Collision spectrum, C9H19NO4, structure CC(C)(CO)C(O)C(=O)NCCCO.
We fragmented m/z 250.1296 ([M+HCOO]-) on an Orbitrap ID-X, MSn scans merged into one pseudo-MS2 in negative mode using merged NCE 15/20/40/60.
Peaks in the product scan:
M/Z,I,Annotation
44.0139,0.10,CH2NO-
44.9979,0.09,
55.0187,0.12,C3H3O-
71.0500,0.33,C4H7O-
72.0453,0.26,C3H6NO-
74.0609,0.21,C3H8NO-
102.0558,0.45,C4H8NO2-
204.1235,1.00,C9H18NO4-
